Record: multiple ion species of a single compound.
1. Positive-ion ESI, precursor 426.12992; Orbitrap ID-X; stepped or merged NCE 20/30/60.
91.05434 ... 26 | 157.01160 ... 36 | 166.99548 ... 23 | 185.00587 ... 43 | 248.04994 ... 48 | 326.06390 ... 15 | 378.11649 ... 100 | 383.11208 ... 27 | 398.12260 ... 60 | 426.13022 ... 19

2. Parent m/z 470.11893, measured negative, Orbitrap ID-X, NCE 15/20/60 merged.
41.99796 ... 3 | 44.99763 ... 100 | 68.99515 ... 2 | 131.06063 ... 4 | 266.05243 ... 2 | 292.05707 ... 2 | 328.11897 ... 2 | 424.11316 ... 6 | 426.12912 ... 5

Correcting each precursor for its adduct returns 425.1226 from 426.12992 as [M+H]+; 425.1207 from 470.11893 as [M+HCOO]-.
Predicted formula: C20H14F3N7O. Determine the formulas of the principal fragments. from the [M+HCOO]- precursor, 426.12912 C20H15F3N7O-; 424.11316 C20H13F3N7O-; 41.99796 CNO-. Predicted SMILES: Cc1ccc(-n2nnnc2-c2cnc(-c3ccc(C(N)=O)cc3)nc2C(F)(F)F)cc1.
